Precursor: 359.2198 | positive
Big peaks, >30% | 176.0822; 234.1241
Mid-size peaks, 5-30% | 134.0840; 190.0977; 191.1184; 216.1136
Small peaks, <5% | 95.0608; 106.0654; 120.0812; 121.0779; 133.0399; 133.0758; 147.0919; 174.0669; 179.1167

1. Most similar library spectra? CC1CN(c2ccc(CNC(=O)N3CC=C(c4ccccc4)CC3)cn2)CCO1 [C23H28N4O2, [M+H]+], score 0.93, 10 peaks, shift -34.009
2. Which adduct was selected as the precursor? [M+H]+
3. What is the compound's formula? C18H26N6O2
4. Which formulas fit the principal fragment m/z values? 234.1241 C12H16N3O2+, 216.1136 C12H14N3O+, 191.1184 C11H15N2O+, 190.0977 C10H12N3O+, 176.0822 C9H10N3O+, 134.0840 C8H10N2+, 95.0608 C5H7N2+
5. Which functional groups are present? urea, pyridine, morpholine, pyrazole
6. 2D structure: CC1CN(c2ccc(CNC(=O)N(C)Cc3cnn(C)c3)cn2)CCO1
7. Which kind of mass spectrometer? Bruker timsTOF Pro 2
8. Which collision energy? 40 eV
9. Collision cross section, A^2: 182.9
